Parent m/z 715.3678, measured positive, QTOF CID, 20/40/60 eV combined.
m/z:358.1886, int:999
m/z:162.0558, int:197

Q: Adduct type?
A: [2M+H]+
Q: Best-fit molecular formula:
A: C18H23N5O3
Q: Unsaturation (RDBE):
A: 10
Q: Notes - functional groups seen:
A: lactam; alcohol; tertiary amine; benzene ring; piperidine
Q: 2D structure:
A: Cn1cnnc1CC1(O)CCCN(Cc2ccc3c(c2)NC(=O)CO3)C1
